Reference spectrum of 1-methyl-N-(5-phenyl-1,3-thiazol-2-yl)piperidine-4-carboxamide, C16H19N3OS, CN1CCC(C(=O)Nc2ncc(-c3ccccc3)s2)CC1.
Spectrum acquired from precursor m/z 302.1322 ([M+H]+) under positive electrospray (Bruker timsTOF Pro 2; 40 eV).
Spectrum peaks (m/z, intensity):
mz,intensity,formula
70.0655,4,C4H8N+
93.0576,5,C6H7N+
98.0604,4,C5H8NO+
98.0968,31,C6H12N+
108.0813,17,C7H10N+
126.0918,100,C7H12NO+
177.0485,3,C9H9N2S+
